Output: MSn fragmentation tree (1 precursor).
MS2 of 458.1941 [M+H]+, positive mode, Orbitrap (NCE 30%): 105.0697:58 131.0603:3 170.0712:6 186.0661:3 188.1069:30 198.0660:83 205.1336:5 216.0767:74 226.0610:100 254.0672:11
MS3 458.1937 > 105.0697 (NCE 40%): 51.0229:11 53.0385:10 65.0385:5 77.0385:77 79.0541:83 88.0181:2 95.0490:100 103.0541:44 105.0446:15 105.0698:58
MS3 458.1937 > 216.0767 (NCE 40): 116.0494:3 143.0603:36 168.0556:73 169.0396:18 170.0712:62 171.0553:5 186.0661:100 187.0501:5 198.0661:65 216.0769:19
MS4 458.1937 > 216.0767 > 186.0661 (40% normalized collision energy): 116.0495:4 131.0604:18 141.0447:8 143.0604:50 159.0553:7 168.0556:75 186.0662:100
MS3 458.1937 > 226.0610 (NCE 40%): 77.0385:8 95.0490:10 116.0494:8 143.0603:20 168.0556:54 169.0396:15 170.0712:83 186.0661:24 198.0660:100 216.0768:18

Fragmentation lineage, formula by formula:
C24H24N7O3+ -(C16H15N7O3)-> C8H9+
1. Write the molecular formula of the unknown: C24H23N7O3
2. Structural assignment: O=C(Cn1cnc2c(nnn2-c2ccccc2)c1=O)NCc1ccccc1CN1CCCC1=O
